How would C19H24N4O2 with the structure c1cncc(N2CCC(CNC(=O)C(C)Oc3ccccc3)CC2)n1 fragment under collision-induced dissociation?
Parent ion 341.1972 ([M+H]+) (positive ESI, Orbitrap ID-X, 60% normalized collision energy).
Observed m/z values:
mz,intensity
121.0644,100
176.1181,71
108.0552,45
93.0694,40
174.1025,22
95.0486,22
122.0709,21
162.1023,11
96.0803,11
77.0382,10
91.0538,10
160.0867,10
